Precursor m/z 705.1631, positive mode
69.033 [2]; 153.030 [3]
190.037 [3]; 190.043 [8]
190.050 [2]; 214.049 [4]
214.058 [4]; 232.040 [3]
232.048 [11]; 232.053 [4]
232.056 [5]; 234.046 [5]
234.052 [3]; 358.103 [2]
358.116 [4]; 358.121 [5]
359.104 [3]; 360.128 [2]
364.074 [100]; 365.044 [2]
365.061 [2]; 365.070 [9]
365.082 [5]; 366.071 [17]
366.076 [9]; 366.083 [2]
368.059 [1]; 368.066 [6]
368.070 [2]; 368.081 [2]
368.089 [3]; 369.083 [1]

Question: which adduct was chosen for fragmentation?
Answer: [2M+Na]+
Question: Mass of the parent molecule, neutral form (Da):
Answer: 341.0852
Question: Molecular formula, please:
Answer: C16H20ClNO3S
Question: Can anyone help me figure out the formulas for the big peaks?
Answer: 364.074 C16H20ClNNaO3S+
Question: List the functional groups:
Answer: amide, sulfone, benzene ring, aryl chloride
Question: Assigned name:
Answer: N-(5-chloro-2,3-dihydro-1H-inden-1-yl)-2-(cyclopentanesulfonyl)acetamide
Question: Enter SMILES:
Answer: O=C(CS(=O)(=O)C1CCCC1)NC1CCc2cc(Cl)ccc21
Question: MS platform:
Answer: Bruker timsTOF Pro 2
Question: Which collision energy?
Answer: 60 eV
